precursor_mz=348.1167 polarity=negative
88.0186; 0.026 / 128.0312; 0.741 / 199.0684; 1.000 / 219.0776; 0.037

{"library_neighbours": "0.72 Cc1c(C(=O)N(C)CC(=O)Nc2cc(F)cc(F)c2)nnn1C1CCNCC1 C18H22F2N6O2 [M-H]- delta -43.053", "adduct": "[M-H]-", "neutral_mass": "349.1238", "formula": "C17H17F2N3O3", "fragments": "219.0776 C11H11N2O3-; 199.0684 C9H9F2N2O-; 128.0312 C6H4F2N-", "groups": "amide, methoxy, benzene ring, pyridine, aryl fluoride", "smiles": "COc1cccc(CC(=O)N(C)CC(=O)Nc2cc(F)cc(F)c2)n1", "instrument": "Bruker timsTOF Pro 2", "collision_energy": "40 eV", "ccs": "186.1"}
